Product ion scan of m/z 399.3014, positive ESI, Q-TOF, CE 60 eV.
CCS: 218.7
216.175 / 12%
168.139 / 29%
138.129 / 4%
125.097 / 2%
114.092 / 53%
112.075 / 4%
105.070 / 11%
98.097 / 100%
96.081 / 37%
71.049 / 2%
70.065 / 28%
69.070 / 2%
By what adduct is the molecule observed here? [M+H]+. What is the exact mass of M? 398.2933. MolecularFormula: C25H38N2O2. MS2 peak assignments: 168.139 C10H18NO+; 114.092 C6H12NO+; 98.097 C6H12N+; 96.081 C6H10N+; 70.065 C4H8N+. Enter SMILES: Cc1ccc(CCC2CCN(C(=O)CN3CCC(OC4CCC4)CC3)CC2)cc1. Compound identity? 2-(4-cyclobutoxypiperidin-1-yl)-1-{4-[2-(4-methylphenyl)ethyl]piperidin-1-yl}ethan-1-one.
